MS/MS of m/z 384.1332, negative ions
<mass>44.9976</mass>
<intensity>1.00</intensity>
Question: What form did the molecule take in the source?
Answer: [M+HCOO]-
Question: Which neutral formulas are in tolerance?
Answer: C16H22ClN3O3 (+0.1 ppm), C15H14FN9 (-1.8 ppm), C12H23FN3O5P (-2.8 ppm), C10H22F4N3O3P (+4.4 ppm); 23 CHNOPSFCl formulas within 5 ppm
Question: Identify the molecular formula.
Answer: C16H22ClN3O3
Question: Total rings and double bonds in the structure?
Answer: 7
Question: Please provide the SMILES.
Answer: Cc1cc(Cl)ccc1OC(C)C(=O)N1CCCN(C(N)=O)CC1
Question: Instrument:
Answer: Orbitrap ID-X
Question: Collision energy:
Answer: NCE 15%
